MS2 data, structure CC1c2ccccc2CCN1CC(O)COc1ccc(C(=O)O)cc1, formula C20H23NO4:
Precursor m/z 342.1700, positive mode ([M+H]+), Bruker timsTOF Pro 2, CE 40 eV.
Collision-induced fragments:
131.0855 999 C10H11+
105.0707 402 C8H9+
91.0551 383 C7H7+
224.0926 330 C11H14NO4+
133.1021 330 C10H13+
342.1708 289 C20H24NO4+
160.1131 278 C11H14N+
151.0397 224 C8H7O3+
129.0708 203 C10H9+
119.0864 158 C9H11+
177.0552 152 C10H9O3+
204.1391 148 C13H18NO+
Collision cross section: 187.0
